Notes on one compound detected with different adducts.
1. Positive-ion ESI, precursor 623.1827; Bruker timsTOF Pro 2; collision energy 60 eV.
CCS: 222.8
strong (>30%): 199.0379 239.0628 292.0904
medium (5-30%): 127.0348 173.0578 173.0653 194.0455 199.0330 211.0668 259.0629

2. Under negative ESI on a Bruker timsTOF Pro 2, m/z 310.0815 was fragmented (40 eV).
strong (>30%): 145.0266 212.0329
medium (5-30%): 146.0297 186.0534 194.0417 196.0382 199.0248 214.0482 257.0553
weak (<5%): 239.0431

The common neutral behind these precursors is 311.0877 from 623.1827 as [2M+H]+; 311.0888 from 310.0815 as [M-H]-.
{"formula": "C14H12F3N3O2", "fragments": "from the [M-H]- precursor, 257.0553 C11H8F3N2O2-, 214.0482 C10H7F3NO-, 212.0329 C10H5F3NO-, 199.0248 C9H4F3NO-, 145.0266 C7H4F3-", "smiles": "N#CCCN1C(=O)CC(c2ccc(C(F)(F)F)cc2)NC1=O", "name": "3-{2,6-dioxo-4-[4-(trifluoromethyl)phenyl]-1,3-diazinan-1-yl}propanenitrile"}
